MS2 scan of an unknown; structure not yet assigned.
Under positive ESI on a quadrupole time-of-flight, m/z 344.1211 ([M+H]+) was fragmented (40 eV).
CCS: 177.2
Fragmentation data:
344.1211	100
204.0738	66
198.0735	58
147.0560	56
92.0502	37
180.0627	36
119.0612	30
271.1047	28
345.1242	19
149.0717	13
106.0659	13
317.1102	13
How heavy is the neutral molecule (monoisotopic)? 343.1132. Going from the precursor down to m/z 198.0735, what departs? C8H6N2O. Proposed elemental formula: C18H15F2N3O2. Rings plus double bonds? 12. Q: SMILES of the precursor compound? c12ccc(C(=O)N3CC(O)CC3c3cc(F)ccc3F)cn1cnc2.
